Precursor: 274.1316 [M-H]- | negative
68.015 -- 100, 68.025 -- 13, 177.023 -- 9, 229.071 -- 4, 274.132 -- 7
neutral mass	275.1382
candidate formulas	C13H17N5O2 (+2.4 ppm), C10H21ClF3N3 (+4.6 ppm), C8H18ClN9 (+5.5 ppm); 12 CHNOPSFCl formulas within 10 ppm
formula	C13H17N5O2
fragments	229.071 C11H9N4O2-, 68.015 C3H2NO-
smiles	CCN1CCN(C(=O)c2ccon2)CC1c1ncc[nH]1
instrument	Bruker timsTOF Pro 2
collision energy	20 eV
ccs	159.3
